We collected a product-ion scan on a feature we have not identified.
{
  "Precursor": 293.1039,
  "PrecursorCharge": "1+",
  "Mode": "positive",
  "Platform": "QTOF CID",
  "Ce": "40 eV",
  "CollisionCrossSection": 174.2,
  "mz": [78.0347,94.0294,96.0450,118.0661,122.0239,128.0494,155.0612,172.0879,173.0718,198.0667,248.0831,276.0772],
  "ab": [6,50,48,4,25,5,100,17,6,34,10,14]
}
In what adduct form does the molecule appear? [M+H]+
Top-ranked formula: C16H12N4O2
SMILES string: O=C(Nc1ccc(-c2ccccn2)cn1)c1cncc(O)c1
